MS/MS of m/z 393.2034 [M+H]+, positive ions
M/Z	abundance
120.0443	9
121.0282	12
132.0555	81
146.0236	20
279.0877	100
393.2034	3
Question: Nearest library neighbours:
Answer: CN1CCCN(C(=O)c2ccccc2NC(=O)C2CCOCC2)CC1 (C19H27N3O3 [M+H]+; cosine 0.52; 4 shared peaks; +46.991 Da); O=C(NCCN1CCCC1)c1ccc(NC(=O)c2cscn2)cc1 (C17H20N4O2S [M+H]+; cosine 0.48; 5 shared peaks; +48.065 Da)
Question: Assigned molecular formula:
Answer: C21H24N6O2
Question: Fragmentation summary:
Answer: 279.0877 C15H11N4O2+, 146.0236 C8H4NO2+, 132.0555 C7H6N3+, 120.0443 C7H6NO+
Question: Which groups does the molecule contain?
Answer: amide; tertiary amine; benzene ring; piperazine; pyrimidine
Question: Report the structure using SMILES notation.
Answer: CCN1CCN(C(=O)c2ccc(NC(=O)c3nc(C)nc4[nH]ccc34)cc2)CC1
Question: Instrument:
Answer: Orbitrap ID-X
Question: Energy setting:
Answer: NCE 20/30/60 merged
